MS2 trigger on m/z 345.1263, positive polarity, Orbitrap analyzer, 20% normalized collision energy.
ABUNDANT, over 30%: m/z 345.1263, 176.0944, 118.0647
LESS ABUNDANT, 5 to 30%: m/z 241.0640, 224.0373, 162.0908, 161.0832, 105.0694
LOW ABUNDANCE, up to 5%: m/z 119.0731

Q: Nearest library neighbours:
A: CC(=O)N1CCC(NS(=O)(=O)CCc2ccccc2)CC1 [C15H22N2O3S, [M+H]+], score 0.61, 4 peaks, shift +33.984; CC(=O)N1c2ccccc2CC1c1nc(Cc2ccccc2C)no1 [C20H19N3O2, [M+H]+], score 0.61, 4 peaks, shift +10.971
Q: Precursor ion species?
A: [M+H]+
Q: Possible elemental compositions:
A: C18H20N2O3S (-1.3 ppm), C10H22ClFN6O2S (-2.1 ppm), C11H23ClFN4O3P (+2.9 ppm), C10H19ClF2N6O3 (+4.4 ppm); 40 CHNOPSFCl formulas within 5 ppm
Q: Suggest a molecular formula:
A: C18H20N2O3S
Q: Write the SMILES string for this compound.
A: CC(=O)N1CCc2cc(S(=O)(=O)NC(C)c3ccccc3)ccc21
Q: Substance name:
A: 1-acetyl-N-(1-phenylethyl)-5-indolinesulfonamide
